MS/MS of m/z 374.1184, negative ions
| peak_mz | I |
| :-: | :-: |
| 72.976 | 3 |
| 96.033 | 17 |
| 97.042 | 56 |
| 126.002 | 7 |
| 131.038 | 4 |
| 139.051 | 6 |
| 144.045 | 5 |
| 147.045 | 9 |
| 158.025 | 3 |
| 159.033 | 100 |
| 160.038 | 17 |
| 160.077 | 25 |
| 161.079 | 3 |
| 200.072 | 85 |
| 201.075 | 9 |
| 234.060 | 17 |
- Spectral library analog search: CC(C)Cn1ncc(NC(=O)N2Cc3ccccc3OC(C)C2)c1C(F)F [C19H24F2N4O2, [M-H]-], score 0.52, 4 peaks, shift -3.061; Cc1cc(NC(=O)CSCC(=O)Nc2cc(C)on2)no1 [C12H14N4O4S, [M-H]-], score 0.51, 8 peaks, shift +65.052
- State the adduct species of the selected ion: [M-H]-
- Candidate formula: C18H21N3O4S
- Which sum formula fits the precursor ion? C18H20N3O4S-
- Key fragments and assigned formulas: 160.077 C10H10NO-, 159.033 C9H5NO2-, 97.042 C4H5N2O-
- The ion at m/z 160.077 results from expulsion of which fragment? C8H10N2O3S
- SMILES: Cc1cc(NC(=O)CSCC(=O)N(Cc2cccc(O)c2)C2CC2)no1
- Which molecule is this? N-cyclopropyl-N-[(3-hydroxyphenyl)methyl]-2-({[(5-methyl-1,2-oxazol-3-yl)carbamoyl]methyl}sulfanyl)acetamide
- Instrument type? Bruker timsTOF Pro 2
- Energy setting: 40 eV
- Collision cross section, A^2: 179.7
